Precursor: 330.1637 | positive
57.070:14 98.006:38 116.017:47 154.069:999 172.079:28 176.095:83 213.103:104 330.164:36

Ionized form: [M+H]+. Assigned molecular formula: C18H23N3OS. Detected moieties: lactam, aniline nitrogen, benzene ring, thiazole. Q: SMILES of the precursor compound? CC(C)(C)c1nc(CNc2ccc3c(c2)CCCC(=O)N3)cs1. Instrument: Orbitrap ID-X. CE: NCE 30%.
